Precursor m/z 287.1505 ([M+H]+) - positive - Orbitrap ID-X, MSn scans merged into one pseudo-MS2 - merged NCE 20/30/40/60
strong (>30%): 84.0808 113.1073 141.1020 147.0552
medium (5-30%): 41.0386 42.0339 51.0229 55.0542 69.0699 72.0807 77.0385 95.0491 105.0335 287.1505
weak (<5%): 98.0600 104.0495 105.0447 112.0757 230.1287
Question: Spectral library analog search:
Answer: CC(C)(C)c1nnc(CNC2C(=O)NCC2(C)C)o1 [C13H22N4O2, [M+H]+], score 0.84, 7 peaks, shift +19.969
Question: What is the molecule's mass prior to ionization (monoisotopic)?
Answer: 286.1430
Question: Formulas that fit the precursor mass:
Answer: C7H20ClFN8O (-0.1 ppm), C15H18N4O2 (+0.9 ppm), C8H18N10S (-1.5 ppm), C12H22ClF3N2 (+3.0 ppm), C10H19ClN8 (+3.9 ppm); 11 CHNOPSFCl formulas within 5 ppm
Question: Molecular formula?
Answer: C15H18N4O2
Question: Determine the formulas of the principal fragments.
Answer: 147.0552 C8H7N2O+; 141.1020 C7H13N2O+; 113.1073 C6H13N2+; 84.0808 C5H10N+; 72.0807 C4H10N+
Question: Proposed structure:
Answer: CC1(C)CNC(=O)C1NCc1nnc(-c2ccccc2)o1
